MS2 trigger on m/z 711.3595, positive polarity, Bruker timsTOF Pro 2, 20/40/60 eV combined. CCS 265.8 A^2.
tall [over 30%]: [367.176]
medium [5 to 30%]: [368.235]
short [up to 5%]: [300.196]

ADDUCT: [2M+Na]+
FORMULA: C18H24N4O3
